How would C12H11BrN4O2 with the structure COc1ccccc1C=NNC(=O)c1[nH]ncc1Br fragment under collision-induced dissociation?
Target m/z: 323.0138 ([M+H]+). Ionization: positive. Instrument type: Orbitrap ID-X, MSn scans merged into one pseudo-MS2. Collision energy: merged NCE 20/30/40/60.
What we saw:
mz:43.0291 int:0.08 = CH3N2+
mz:66.0099 int:0.38
mz:77.0385 int:0.12 = C6H5+
mz:79.0542 int:0.13 = C6H7+
mz:91.0542 int:0.15 = C7H7+
mz:95.0491 int:0.13 = C6H7O+
mz:107.0491 int:0.16 = C7H7O+
mz:116.9334 int:0.08
mz:117.9287 int:0.13
mz:121.0648 int:0.14
mz:134.0600 int:0.27 = C8H8NO+
mz:151.0867 int:0.57 = C8H11N2O+
mz:172.9346 int:1.00 = C4H2BrN2O+
mz:189.9611 int:0.17 = C4H5BrN3O+
mz:190.9452 int:0.28
mz:323.0139 int:0.62 = C12H12BrN4O2+
